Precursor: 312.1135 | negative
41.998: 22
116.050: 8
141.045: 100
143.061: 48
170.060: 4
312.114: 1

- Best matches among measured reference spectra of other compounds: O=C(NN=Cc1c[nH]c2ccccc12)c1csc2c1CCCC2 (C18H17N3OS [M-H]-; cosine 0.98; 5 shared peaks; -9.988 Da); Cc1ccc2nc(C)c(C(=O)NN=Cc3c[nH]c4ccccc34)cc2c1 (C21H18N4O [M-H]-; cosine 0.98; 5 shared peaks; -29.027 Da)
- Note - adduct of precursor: [M-H]-
- Which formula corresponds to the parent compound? C20H15N3O
- Precursor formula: C20H14N3O-
- What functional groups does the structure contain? amide, benzene ring, indole
- Annotated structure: O=C(NN=Cc1c[nH]c2ccccc12)c1cccc2ccccc12
- Which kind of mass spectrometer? Orbitrap ID-X
- Energy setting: NCE 45
